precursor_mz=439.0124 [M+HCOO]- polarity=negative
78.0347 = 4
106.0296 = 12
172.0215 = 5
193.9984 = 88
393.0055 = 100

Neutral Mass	394.0144
Candidate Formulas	C22H7N2O4P (-0.4 ppm), C15H8ClF5N2O3 (-0.4 ppm), C9H3F5N10OS (+2.5 ppm), C16H4ClFN8O2 (+3.1 ppm), C23H10Cl2F2 (+3.6 ppm); 123 CHNOPSFCl formulas within 5 ppm
Formula	C15H8ClF5N2O3
Neutral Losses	CH2O2 (formic acid from the adduct) to 393.0055
Rdbe	10
Groups	urea, benzene ring, trifluoromethyl, aryl chloride
Smiles	O=C(Nc1ccc2c(c1)OC(F)(F)O2)Nc1ccc(Cl)c(C(F)(F)F)c1
Instrument	Orbitrap ID-X, MSn scans merged into one pseudo-MS2
Collision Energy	NCE 15/20/40/60 merged
